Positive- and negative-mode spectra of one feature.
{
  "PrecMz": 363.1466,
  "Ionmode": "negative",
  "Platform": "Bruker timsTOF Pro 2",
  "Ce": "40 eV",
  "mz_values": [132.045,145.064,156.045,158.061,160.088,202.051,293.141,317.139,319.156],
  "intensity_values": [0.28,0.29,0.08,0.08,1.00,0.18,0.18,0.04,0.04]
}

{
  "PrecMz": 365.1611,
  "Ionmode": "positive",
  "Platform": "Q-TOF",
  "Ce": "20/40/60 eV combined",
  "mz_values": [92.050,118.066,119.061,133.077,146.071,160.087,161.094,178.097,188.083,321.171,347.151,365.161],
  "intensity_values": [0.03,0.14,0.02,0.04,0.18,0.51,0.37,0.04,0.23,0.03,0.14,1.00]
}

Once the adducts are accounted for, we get 364.1539 from 363.1466 as [M-H]-, 364.1538 from 365.1611 as [M+H]+.
Formula	C20H20N4O3
Fragments	from the [M-H]- precursor, 293.141 C17H17N4O-, 202.051 C11H8NO3-, 160.088 C9H10N3-, 145.064 C10H9O-, 132.045 C8H6NO-
Smiles	Cc1cc(C(=O)Nc2ccc(C3CC3C(=O)O)cc2)c2c(C)nn(C)c2n1
Name	rac-(1R,2R)-2-(4-{1,3,6-trimethyl-1H-pyrazolo[3,4-b]pyridine-4-amido}phenyl)cyclopropane-1-carboxylic acid
